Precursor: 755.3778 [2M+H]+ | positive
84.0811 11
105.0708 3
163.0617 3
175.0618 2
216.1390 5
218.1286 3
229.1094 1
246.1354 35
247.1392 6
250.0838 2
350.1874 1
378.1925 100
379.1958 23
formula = C21H23N5O2
fragments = 378.1925 C21H24N5O2+; 246.1354 C12H16N5O+; 216.1390 C14H18NO+; 84.0811 C5H10N+
groups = amide, benzene ring, piperidine
smiles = C(=O)(NC1CCN(C(=O)CCc2ccccc2)CC1)c1cccc2nn[nH]c12
name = N-[1-(3-phenylpropanoyl)piperidin-4-yl]-1H-1,2,3-benzotriazole-7-carboxamide
instrument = Bruker timsTOF Pro 2
collision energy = 20/40/60 eV combined
ccs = 278.9
